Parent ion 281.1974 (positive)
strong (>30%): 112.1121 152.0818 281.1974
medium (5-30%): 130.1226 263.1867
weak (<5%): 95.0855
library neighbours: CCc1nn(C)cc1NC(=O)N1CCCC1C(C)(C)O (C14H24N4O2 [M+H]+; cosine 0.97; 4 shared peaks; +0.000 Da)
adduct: [M+H]+
candidate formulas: C14H24N4O2 (+0.7 ppm), C11H25FN4O3 (-3.4 ppm), C9H25ClN8 (+3.8 ppm)
formula: C14H24N4O2
smiles: CCc1nn(C)cc1NC(=O)NCC1(O)CCCCC1
instrument: Orbitrap ID-X
collision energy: NCE 20
